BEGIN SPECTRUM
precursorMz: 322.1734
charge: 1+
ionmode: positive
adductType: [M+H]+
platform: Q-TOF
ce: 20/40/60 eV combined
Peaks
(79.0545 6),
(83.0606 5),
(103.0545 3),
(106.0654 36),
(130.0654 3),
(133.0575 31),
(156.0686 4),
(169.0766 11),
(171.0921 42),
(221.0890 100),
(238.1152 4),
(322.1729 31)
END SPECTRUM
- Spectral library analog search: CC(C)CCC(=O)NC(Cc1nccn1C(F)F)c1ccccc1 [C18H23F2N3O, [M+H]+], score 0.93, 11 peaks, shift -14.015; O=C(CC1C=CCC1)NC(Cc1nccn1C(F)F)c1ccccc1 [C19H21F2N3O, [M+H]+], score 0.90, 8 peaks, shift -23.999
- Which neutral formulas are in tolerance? C17H21F2N3O (+2.7 ppm), C11H23N5O6 (+4.0 ppm), C12H24FN5O2S (+8.2 ppm); 25 CHNOPSFCl formulas within 10 ppm
- Best-fit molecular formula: C17H21F2N3O
- Structure, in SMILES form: CCCCC(=O)NC(Cc1nccn1C(F)F)c1ccccc1
- Exam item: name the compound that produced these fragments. N-{2-[1-(difluoromethyl)-1H-imidazol-2-yl]-1-phenylethyl}pentanamide
